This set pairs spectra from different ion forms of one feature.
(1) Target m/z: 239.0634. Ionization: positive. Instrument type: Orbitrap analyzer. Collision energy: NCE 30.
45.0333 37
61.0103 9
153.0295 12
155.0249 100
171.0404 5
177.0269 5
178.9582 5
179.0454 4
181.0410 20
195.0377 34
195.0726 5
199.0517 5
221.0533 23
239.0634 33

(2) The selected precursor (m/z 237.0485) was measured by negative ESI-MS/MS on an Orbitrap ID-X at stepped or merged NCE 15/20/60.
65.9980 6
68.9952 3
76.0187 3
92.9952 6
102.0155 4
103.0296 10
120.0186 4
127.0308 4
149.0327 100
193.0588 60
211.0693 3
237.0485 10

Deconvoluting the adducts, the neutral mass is 238.0561 from 239.0634 as [M+H]+, 238.0558 from 237.0485 as [M-H]-.
{"formula": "C8H9F3N2O3", "fragments": "from the [M+H]+ precursor, 221.0533 C8H8F3N2O2+; 195.0377 C6H6F3N2O2+; 181.0410 C8H6FN2O2+; 155.0249 C6H4FN2O2+; 45.0333 C2H5O+", "smiles": "C(=O)(O)c1c(C)nn(CCO)c1C(F)(F)F"}
